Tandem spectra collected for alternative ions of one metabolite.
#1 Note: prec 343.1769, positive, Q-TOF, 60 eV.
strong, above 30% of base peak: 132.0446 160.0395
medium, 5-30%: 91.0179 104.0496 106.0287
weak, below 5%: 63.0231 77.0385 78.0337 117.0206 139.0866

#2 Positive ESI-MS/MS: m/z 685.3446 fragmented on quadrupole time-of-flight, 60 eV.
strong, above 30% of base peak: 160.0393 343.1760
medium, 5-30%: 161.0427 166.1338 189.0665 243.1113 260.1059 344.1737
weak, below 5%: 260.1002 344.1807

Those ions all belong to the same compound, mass 342.1696 from 343.1769 as [M+H]+; 342.1687 from 685.3446 as [2M+H]+.
formula: C18H22N4O3
fragments: from the [M+H]+ precursor, 160.0395 C9H6NO2+; 132.0446 C8H6NO+; 106.0287 C6H4NO+; 104.0496 C7H6N+; 91.0179 C6H3O+
smiles: Cc1nc2c(C(=O)N3CCC(N4CCCNC4=O)CC3)cccc2o1
